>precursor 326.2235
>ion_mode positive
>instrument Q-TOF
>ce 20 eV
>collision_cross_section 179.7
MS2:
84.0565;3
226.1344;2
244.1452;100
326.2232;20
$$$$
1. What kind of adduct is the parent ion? [M+H]+
2. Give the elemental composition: C20H27N3O
3. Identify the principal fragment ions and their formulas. 244.1452 C14H18N3O+, 84.0565 C3H6N3+
4. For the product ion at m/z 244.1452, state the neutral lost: C6H10
5. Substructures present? amide, benzene ring, pyrazole
6. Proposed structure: CC(C)C(C(=O)Nc1ccn(C2CCCCC2)n1)c1ccccc1
